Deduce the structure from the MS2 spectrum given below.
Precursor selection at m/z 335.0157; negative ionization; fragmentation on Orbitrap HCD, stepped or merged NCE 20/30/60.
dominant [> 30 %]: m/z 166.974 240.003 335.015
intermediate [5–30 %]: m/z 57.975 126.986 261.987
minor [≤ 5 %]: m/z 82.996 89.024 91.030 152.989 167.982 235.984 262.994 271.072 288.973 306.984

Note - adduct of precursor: [M-H]-
What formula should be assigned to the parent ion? C14H11N2O4S2-
Which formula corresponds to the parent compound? C14H12N2O4S2
SMILES: CCOC(=O)c1sc(NC(=O)c2ccco2)c(SC#N)c1C
